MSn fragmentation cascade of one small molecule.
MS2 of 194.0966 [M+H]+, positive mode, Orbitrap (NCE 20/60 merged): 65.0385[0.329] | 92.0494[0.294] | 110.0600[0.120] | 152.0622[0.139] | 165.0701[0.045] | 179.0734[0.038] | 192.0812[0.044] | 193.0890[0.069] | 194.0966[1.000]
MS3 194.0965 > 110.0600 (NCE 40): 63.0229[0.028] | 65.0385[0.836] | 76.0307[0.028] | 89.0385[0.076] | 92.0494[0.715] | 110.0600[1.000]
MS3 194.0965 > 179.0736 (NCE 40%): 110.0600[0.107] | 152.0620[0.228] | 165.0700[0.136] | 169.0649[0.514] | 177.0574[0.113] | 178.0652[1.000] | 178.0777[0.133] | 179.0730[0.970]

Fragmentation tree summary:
C14H12N+ -(CH3)-> C13H9N+
{"formula": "C14H11N", "smiles": "Cc1cccc(C#Cc2ccccc2)n1", "name": "MPEP"}
